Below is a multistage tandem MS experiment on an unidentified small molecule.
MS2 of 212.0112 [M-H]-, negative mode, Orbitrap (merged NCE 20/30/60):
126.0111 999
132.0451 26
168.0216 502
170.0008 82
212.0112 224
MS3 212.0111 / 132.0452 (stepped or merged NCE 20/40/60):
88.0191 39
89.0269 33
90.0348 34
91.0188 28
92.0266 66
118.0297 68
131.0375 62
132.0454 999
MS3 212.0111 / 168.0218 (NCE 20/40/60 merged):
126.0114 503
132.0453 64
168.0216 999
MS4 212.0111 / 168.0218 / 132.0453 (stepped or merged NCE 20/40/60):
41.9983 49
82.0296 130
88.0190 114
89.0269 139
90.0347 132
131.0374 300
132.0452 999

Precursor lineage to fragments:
C9H7ClNO3-, minus CHClO2 gives C8H6NO-
C9H7ClNO3-, minus CO2 gives C8H7ClNO-, minus ClH gives C8H6NO-
1. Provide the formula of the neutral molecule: C9H8ClNO3
2. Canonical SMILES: CC(=O)Nc1cc(Cl)ccc1C(=O)O
3. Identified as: 2-acetamido-4-chlorobenzoic acid
